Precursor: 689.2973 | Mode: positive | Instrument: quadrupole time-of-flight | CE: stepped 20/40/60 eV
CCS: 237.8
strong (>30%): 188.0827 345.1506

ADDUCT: [2M+H]+
FORMULA: C18H18F2N4O
RDBE: 11
